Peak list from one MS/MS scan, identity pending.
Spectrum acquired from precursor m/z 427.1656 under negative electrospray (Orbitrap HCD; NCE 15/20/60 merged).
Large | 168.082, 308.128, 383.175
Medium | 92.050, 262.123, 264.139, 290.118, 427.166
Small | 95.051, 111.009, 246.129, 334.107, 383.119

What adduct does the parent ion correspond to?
[M-H]-
Neutral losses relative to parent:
CO2 (carbon dioxide) to 383.175
Formula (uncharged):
C26H24N2O4
Class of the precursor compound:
Carbonyl compounds
Which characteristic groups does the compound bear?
carboxylic acid; ketone; urea; benzene ring
Structure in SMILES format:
O=C(Nc1ccccc1)Nc1ccc(-c2ccc(C(=O)C3CCCC3C(=O)O)cc2)cc1
